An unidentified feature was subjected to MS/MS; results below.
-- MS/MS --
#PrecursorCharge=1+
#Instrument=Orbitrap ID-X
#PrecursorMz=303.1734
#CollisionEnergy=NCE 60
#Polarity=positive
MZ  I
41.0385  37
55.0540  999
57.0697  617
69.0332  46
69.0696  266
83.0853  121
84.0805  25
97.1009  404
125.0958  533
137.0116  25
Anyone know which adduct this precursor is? [M+H]+
What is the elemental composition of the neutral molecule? C14H26N2O3S
Canonical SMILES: CC1(C)C(C(=O)NCC2CCN(S(C)(=O)=O)C2)C1(C)C
